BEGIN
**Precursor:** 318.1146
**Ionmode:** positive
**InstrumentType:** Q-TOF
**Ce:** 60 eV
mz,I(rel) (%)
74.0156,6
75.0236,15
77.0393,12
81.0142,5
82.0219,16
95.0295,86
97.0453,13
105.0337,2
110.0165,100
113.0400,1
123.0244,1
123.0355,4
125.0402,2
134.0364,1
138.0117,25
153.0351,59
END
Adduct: [M+H]+
Candidate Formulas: C17H16FNO4 (+3.1 ppm), C11H17FN5O3P (+6.4 ppm), C11H25FNO2PS2 (+7.8 ppm); 51 CHNOPSFCl formulas within 10 ppm
Formula: C17H16FNO4
Smiles: COC(=O)c1cc(C)cc(NC(=O)c2cc(F)ccc2OC)c1
